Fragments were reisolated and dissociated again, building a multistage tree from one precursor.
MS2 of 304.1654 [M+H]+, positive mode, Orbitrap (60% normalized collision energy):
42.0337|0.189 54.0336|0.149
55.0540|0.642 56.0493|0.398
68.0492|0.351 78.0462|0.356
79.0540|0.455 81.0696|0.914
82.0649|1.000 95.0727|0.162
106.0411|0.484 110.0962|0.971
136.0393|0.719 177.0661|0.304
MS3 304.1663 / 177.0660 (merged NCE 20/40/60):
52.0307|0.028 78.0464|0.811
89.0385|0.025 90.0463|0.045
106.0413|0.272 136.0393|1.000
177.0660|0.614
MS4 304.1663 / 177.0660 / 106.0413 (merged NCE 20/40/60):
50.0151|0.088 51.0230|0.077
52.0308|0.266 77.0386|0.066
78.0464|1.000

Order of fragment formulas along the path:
C16H22N3O3+, minus C7H13NO gives C9H9N2O2+, minus C2H3N2O gives C7H6O+
- What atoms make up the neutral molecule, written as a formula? C16H21N3O3
- SMILES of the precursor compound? C1C(N(C)C(=O)Cc2ccc([N+](=O)[O-])cc2)C2CCN1CC2
